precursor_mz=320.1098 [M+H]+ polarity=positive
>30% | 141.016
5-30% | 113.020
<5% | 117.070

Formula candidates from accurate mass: C11H21Cl2F2N3O (-1.4 ppm), C17H15F2NO3 (+1.6 ppm), C12H21F4NS2 (-8.2 ppm); 57 CHNOPSFCl formulas within 10 ppm
Identify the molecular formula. C17H15F2NO3
Which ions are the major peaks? 141.016 C7H3F2O+, 113.020 C6H3F2+
From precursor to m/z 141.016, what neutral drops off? C10H13NO2
Connectivity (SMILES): CC(CNC(=O)c1cc(F)cc(F)c1)(C(=O)O)c1ccccc1
Instrument: Bruker timsTOF Pro 2
Energy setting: 40 eV
CCS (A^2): 243.4
